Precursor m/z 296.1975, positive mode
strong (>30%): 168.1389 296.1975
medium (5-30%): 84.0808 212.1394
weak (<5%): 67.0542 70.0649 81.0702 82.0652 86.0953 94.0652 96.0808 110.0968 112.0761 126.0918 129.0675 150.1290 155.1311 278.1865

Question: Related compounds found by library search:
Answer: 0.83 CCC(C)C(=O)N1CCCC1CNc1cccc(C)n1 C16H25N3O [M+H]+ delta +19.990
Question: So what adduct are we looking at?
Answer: [M+H]+
Question: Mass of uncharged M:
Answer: 295.1896
Question: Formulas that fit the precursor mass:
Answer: C12H26FN3O4 (-1.7 ppm), C15H25N3O3 (+2.1 ppm), C10H26ClN7O (+5.0 ppm), C9H26N7O2P (+5.6 ppm); 13 CHNOPSFCl formulas within 10 ppm
Question: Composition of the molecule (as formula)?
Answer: C15H25N3O3
Question: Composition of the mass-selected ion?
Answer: C15H26N3O3+
Question: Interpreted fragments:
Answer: 212.1394 C10H18N3O2+, 168.1389 C10H18NO+, 84.0808 C5H10N+
Question: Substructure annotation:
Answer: amide, lactam, tertiary amine, piperazine, morpholine
Question: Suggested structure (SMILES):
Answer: CC1(C)CN(CC(=O)N2CCNC(=O)C2)C2CCCC2O1
Question: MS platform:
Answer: Bruker timsTOF Pro 2
Question: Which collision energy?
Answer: 20/40/60 eV combined
Question: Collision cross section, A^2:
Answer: 174.0
